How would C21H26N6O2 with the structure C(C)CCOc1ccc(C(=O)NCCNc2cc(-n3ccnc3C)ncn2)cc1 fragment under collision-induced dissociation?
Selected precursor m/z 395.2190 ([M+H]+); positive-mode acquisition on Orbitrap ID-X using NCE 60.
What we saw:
tall [above 30% of base peak]: 121.028 [C7H5O2+]
medium [5-30%]: 83.060 [C4H7N2+]; 164.070 [C9H10NO2+]; 176.093 [C8H10N5+]; 177.091 [C11H13O2+]
short [below 5%]: 220.134 [C13H18NO2+]
